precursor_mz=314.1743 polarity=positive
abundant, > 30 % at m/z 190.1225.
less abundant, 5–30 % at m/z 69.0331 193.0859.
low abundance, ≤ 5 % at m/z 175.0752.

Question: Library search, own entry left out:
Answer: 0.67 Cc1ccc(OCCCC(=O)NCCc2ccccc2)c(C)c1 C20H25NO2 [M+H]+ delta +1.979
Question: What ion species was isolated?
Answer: [M+H]+
Question: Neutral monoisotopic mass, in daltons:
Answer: 313.1678
Question: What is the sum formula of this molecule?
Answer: C19H23NO3
Question: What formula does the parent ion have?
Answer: C19H24NO3+
Question: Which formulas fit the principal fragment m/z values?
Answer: 193.0859 C11H13O3+; 190.1225 C12H16NO+; 69.0331 C4H5O+
Question: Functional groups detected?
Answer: amide, methoxy, benzene ring
Question: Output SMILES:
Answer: COc1ccccc1OCCCC(=O)Nc1ccc(C)c(C)c1
Question: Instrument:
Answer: Orbitrap ID-X
Question: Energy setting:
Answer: NCE 20%
